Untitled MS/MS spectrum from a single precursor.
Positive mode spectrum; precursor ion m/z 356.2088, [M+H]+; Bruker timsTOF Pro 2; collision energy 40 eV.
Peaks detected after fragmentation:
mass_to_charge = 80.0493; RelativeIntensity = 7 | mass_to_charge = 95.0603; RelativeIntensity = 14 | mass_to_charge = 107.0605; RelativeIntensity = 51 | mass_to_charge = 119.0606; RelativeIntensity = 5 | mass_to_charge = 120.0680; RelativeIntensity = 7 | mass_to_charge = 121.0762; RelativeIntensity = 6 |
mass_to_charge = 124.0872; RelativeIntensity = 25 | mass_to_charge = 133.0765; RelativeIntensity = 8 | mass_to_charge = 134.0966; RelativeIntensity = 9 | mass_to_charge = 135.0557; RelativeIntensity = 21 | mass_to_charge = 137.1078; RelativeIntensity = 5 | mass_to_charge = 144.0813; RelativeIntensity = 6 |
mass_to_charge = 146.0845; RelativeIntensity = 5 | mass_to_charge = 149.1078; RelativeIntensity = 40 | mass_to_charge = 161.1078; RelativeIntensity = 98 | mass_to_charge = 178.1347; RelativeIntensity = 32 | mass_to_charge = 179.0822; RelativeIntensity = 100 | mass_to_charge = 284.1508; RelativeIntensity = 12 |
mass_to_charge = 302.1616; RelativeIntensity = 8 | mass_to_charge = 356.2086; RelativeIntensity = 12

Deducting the [M+H]+ adduct from the precursor gives 356.2088 - 1.0073 = 355.2015 Da.
33 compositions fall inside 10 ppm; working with C19H25N5O2 (+2.0 ppm; RDBE 10).
Diagnostic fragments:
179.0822 C9H11N2O2+, loss of C10H15N3
178.1347 C10H16N3+, loss of C9H10N2O2
161.1078 C10H13N2+, loss of C9H13N3O2
149.1078 C9H13N2+, loss of C10H13N3O2
107.0605 C6H7N2+, loss of C13H19N3O2
Which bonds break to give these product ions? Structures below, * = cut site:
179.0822 *C(=O)c1n[nH]c2c1CC(C)OC2C
178.1347 *N1CCc2c(ncn2C2CCC2)C1
161.1078 *CCc1c(C*)ncn1C1CCC1
Annotation: CC1Cc2c(C(=O)N3CCc4c(ncn4C4CCC4)C3)n[nH]c2C(C)O1, C19H25N5O2
